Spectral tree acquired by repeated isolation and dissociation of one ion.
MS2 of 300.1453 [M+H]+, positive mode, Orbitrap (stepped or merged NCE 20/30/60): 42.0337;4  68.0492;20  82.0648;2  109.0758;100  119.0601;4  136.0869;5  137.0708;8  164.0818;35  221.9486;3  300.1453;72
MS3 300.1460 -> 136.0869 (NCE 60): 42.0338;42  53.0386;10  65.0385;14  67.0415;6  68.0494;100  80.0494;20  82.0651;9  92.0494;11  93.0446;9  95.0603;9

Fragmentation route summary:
C15H18N5O2+ -(C8H8N2O2)-> C7H10N3+
Empirical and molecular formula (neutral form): C15H17N5O2. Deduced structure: n1(C)cc(NC(=O)Cc2cn(C)nc2C)c(-c2ccco2)n1. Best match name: 2-(1,3-dimethyl-1H-pyrazol-4-yl)-N-[3-(furan-2-yl)-1-methyl-1H-pyrazol-4-yl]acetamide.
